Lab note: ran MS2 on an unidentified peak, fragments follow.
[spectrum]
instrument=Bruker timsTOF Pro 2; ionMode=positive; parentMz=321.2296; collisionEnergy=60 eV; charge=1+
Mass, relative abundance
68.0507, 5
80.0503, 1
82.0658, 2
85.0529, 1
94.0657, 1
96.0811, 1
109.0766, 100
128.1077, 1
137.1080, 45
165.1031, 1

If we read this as [M+H]+, the neutral should be 321.2296 - 1.0073 = 320.2223 Da.
Neutral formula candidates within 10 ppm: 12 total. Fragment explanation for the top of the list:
C14H29FN4O3 -0.1 ppm, 100%
C10H28N10S +1.3 ppm, 99%
C17H28N4O2 +3.4 ppm, 100%
C10H25FN10O +8.2 ppm, 99%
Coverage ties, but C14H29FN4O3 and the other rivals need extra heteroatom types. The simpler C17H28N4O2 is right (+3.4 ppm; RDBE 6).
Can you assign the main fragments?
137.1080 C8H13N2+, loss of C9H16N2O2
109.0766 C6H9N2+, loss of C11H20N2O2
68.0507 C4H6N+, loss of C13H23N3O2
Pieces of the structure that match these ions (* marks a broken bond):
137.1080 *Cc1c(C)nn(CC)c1C
Spectrum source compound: Cc1nn(CC)c(C)c1CC(=O)NCC1CN(C2CC2)CCO1, C17H28N4O2.
